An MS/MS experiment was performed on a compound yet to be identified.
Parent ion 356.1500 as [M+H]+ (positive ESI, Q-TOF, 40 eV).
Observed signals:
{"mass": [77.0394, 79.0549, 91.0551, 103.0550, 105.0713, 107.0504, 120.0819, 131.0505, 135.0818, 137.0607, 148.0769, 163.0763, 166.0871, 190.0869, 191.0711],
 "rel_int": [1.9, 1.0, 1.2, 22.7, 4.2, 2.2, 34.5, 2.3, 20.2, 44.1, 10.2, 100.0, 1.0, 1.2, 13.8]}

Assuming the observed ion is [M+H]+, M is 356.1500 - 1.0073 = 355.1427 Da.
Accurate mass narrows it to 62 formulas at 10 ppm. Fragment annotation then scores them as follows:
C13H21N7O3S +0.2 ppm, 100%
C17H22FNO6 -1.1 ppm, 100%
C20H21NO5 +2.1 ppm, 100%
C15H22ClN5O3 +4.5 ppm, 100%
C18H18FN5O2 -4.9 ppm, 100%
Tied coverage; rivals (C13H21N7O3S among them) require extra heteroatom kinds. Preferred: C20H21NO5, +2.1 ppm, RDBE 11.
Taking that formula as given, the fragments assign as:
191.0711 C11H11O3+, loss of C9H11NO2
163.0763 C10H11O2+, loss of C10H11NO3
148.0769 C9H10NO+, loss of C11H12O4
137.0607 C8H9O2+, loss of C12H13NO3
135.0818 C9H11O+, loss of C11H11NO4
120.0819 C8H10N+, loss of C12H12O5
103.0550 C8H7+, loss of C12H15NO5
The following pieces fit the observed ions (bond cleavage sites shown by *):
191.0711 *C(=O)C1COc2cc(OC)ccc2C1
163.0763 *C1COc2cc(OC)ccc2C1
137.0607 *C(C(=O)O)c1ccccc1
120.0819 *NCC(*)c1ccccc1
Which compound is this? 3-[(7-methoxy-3,4-dihydro-2H-1-benzopyran-3-yl)formamido]-2-phenylpropanoic acid, C20H21NO5, SMILES COc1ccc2c(c1)OCC(C(=O)NCC(C(=O)O)c1ccccc1)C2.
